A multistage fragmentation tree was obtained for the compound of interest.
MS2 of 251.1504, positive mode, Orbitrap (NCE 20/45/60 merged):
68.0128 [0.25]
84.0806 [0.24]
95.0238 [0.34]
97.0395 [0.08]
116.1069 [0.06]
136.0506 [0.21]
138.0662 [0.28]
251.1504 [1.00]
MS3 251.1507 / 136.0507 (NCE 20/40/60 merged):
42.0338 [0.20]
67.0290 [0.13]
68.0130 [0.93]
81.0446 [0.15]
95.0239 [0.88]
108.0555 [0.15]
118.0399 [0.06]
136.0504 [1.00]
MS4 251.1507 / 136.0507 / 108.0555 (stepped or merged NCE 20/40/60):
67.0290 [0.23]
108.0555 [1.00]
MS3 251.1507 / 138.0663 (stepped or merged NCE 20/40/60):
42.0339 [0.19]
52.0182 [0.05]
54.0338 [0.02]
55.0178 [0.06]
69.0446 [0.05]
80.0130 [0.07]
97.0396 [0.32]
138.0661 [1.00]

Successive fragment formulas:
C12H19N4O2+, minus C6H13NO gives C6H6N3O+, minus CO gives C5H6N3+
C12H19N4O2+, minus C6H11NO gives C6H8N3O+
{"adduct": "[M+H]+", "formula": "C12H18N4O2", "smiles": "Nc1nc(C)ncc1C(=O)N1CCCC(OC)C1"}
